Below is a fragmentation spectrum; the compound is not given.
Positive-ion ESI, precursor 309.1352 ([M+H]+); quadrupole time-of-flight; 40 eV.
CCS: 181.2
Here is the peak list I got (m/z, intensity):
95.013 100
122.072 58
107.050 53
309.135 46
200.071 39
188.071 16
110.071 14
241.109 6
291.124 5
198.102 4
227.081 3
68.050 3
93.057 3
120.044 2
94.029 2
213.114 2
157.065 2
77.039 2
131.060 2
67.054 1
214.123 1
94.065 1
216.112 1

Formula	C17H16N4O2
Groups	amide; benzene ring; furan
Smiles	O=C(Nc1ccc(Cc2nnc3n2CCC3)cc1)c1ccco1
